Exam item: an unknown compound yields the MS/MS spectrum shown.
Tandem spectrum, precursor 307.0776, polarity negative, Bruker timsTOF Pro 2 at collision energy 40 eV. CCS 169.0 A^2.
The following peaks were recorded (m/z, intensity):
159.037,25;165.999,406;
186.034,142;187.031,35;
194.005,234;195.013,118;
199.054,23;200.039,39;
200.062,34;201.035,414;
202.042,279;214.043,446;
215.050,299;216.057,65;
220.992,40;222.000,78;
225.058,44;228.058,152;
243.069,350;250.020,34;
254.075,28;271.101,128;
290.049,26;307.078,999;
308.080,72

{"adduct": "[M-H]-", "neutral_mass": "308.0840", "precursor_ion": "C14H13ClFN4O-", "fragments": "228.058 C12H7FN3O-; 202.042 C10H5FN3O-; 194.005 C9H4ClFN2-", "formula": "C14H14ClFN4O", "rdbe": "9", "groups": "amide; primary amine; benzene ring; pyrrolidine; pyrazole; aryl fluoride; aryl chloride", "smiles": "NC1CCN(C(=O)c2c[nH]nc2-c2ccc(F)c(Cl)c2)C1"}
